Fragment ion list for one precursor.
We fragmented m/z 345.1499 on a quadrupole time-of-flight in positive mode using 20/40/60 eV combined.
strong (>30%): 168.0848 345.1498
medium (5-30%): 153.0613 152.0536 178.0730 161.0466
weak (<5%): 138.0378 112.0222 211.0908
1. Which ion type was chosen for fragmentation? [M+H]+
2. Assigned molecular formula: C16H20N6OS
3. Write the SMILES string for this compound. CC(C)(C)c1csc(CCNC(=O)c2nc3nccc(C)n3n2)n1
4. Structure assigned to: N-[2-(4-tert-butyl-1,3-thiazol-2-yl)ethyl]-7-methyl-[1,2,4]triazolo[1,5-a]pyrimidine-2-carboxamide
